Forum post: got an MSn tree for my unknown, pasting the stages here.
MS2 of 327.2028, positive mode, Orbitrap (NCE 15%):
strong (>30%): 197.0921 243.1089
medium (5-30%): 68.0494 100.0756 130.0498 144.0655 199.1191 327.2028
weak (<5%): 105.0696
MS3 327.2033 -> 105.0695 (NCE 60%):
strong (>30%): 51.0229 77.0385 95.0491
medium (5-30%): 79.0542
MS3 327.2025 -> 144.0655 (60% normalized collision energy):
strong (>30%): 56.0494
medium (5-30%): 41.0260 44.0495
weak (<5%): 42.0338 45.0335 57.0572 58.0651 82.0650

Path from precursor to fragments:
C15H27N4O4+ -(C9H17N3O)-> C6H10NO3+
{"adduct": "[M+H]+", "formula": "C15H26N4O4", "smiles": "CC(C)CC(C)OC(=O)N1CCOC(Cn2cc(CO)nn2)C1"}
